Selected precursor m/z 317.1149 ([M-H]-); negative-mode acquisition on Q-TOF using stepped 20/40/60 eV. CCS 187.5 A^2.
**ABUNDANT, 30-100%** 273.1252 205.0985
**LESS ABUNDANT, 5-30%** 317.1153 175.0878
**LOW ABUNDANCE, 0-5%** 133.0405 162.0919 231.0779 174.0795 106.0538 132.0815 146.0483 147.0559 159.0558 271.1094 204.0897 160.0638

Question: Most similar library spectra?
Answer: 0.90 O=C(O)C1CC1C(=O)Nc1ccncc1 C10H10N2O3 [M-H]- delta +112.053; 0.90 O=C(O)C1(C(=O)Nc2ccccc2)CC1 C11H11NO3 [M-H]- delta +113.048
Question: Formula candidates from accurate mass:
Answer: C15H24FO2PS (+1.0 ppm), C8H20ClFN6O4 (+1.0 ppm), C16H18N2O5 (+1.9 ppm), C7H17F3N8OS (+7.4 ppm), C10H23ClN2O7 (+8.8 ppm); 55 CHNOPSFCl formulas within 10 ppm
Question: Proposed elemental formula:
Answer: C16H18N2O5
Question: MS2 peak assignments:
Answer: 273.1252 C15H17N2O3-; 205.0985 C11H13N2O2-; 175.0878 C10H11N2O-
Question: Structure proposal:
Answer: O=C(Nc1ccc(NC(=O)C2(C(=O)O)CC2)cc1)C1CCCO1
Question: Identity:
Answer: 1-{[4-(oxolane-2-amido)phenyl]carbamoyl}cyclopropane-1-carboxylic acid
